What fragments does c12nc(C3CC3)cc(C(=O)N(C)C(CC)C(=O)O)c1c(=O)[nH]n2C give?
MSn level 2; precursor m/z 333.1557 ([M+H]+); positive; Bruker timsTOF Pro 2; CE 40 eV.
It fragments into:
# m/z I(rel) label
160.088 16 C9H10N3+
188.083 100 C10H10N3O+
190.098 9 C10H12N3O+
206.093 10
216.078 96 C11H10N3O2+
218.130 21
234.089 22
246.126 13
247.120 9 C12H15N4O2+
259.156 11 C14H19N4O+
